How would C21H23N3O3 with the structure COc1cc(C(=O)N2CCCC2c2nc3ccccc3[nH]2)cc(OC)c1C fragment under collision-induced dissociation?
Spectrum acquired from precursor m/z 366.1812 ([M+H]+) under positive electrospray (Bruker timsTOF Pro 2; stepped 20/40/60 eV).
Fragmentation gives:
s above 30% of base peak: 179.0708 [C10H11O3+], 366.1819 [C21H24N3O3+]
m 5-30%: 77.0390 [C6H5+], 91.0546 [C7H7+], 108.0573, 123.0810 [C8H11O+], 136.0523, 151.0758 [C9H11O2+], 156.0686 [C10H8N2+], 171.0921 [C11H11N2+]
w below 5%: 79.0545, 93.0702 [C7H9+], 119.0607 [C7H7N2+], 121.0289
Ion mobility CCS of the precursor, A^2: 196.1
